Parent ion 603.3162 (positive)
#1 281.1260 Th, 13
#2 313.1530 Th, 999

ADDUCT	[2M+Na]+
NEUTRAL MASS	290.1630
FORMULA	C16H22N2O3
FRAGMENTS	313.1530 C16H22N2NaO3+
RDBE	7
SMILES	COCc1ccccc1NC(=O)C1CC(=O)N(C(C)C)C1
INSTRUMENT	Bruker timsTOF Pro 2
COLLISION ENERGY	40 eV
CCS	243.3
